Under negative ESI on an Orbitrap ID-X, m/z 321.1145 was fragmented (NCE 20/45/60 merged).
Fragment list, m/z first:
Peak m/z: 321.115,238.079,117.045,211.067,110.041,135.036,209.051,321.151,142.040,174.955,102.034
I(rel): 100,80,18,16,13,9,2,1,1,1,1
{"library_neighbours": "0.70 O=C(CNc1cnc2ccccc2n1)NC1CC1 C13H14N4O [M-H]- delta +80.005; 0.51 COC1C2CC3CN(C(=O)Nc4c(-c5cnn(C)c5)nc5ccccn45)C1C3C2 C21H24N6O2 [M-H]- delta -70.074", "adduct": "[M-H]-", "neutral_mass": "322.1230", "candidate_formulas": "C9H21ClF2N4O4 (-0.5 ppm), C12H20ClFN4O3 (+3.0 ppm), C18H15FN4O (-3.8 ppm); 28 CHNOPSFCl formulas within 5 ppm", "formula": "C18H15FN4O", "fragments": "238.079 C14H9FN3-, 110.041 C6H5FN-", "smiles": "O=C(NC1CC1)c1nc(Nc2ccc(F)cc2)c2ccccc2n1", "name": "N-cyclopropyl-4-[(4-fluorophenyl)amino]quinazoline-2-carboxamide"}
